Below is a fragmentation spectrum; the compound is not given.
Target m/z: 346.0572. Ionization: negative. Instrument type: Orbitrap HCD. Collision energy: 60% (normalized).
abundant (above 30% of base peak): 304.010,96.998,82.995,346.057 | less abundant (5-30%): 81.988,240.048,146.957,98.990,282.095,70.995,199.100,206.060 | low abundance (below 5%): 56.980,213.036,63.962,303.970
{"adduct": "[M-H]-", "formula": "C17H17NO3S2", "smiles": "CC1CCc2oc3ccc(NS(=O)(=O)c4cccs4)cc3c2C1"}
